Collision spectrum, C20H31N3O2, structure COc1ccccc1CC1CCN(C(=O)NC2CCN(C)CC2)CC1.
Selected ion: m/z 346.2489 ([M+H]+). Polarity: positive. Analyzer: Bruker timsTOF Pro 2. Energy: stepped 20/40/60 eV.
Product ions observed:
91.055;24 "C7H7+"
93.071;3 "C7H9+"
96.082;3 "C6H10N+"
98.097;24 "C6H12N+"
121.066;27 "C8H9O+"
141.103;87 "C7H13N2O+"
147.081;4 "C10H11O+"
206.155;100 "C13H20NO+"
232.134;3 "C14H18NO2+"
346.249;57 "C20H32N3O2+"
